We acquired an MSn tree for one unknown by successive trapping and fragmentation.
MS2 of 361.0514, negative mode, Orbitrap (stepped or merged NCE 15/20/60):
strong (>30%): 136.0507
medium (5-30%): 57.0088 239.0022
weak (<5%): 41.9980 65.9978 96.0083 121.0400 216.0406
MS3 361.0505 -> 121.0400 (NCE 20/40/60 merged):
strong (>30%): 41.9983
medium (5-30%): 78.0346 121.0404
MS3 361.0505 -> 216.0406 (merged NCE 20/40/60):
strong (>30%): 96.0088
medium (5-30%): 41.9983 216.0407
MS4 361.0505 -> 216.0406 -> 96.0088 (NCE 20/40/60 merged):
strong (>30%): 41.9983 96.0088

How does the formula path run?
C16H11ClFN4O3- -(C10H6ClFN2O2)-> C6H5N2O-
C16H11ClFN4O3- -(C6H5ClFN)-> C10H6N3O3- -(C6H4N2O)-> C4H2NO2-
Adduct	[M-H]-
Formula	C16H12ClFN4O3
Smiles	N1(c2ccc(F)c(Cl)c2)C(=O)CC(NNC(=O)c2ccncc2)C1=O
